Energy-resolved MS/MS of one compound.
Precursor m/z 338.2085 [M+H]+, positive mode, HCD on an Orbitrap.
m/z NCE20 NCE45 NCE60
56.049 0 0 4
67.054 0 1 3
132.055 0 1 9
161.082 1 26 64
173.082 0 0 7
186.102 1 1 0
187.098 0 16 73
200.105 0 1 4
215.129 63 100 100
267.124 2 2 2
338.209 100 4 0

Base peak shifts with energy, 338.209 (C18H24N7+) first, then 215.129 (C12H15N4+) at the top of the ramp.
1. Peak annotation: 215.129 C12H15N4+, 187.098 C10H11N4+, 161.082 C8H9N4+
2. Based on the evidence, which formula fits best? C18H23N7
3. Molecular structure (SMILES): Cc1cnc(N(C)C2CCCN(c3ncnc4c3ccn4C)C2)nc1
